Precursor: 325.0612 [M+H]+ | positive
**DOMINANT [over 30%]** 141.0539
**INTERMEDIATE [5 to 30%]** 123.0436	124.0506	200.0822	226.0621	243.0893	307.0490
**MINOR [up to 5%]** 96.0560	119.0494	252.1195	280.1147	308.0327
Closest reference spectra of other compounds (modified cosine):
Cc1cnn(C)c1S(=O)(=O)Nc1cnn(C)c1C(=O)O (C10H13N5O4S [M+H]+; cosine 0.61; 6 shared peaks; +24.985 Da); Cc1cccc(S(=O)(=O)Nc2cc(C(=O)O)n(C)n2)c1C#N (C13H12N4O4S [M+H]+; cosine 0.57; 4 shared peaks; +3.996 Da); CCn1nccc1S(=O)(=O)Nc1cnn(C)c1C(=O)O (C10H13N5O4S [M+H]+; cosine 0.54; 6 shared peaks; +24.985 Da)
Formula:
C12H12N4O5S
Fragment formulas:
308.0327 C12H10N3O5S+, 307.0490 C12H11N4O4S+, 124.0506 C5H6N3O+
Q: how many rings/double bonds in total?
9
Canonical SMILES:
Cn1ncc(NS(=O)(=O)c2ccc(C(N)=O)cc2)c1C(=O)O
Identified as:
4-(4-carbamoylbenzenesulfonamido)-1-methyl-1H-pyrazole-5-carboxylic acid
Instrument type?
Bruker timsTOF Pro 2
Which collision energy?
20/40/60 eV combined
